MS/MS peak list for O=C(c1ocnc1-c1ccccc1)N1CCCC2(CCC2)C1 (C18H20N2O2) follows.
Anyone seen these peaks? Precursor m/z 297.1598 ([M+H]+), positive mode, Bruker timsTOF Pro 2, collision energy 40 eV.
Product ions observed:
67.0560  0.025; 79.0557  0.029; 81.0709  0.044; 89.0398  0.269;
109.1027  0.045; 116.0507  0.562; 144.0455  0.436; 172.0401  1.000;
189.0668  0.030
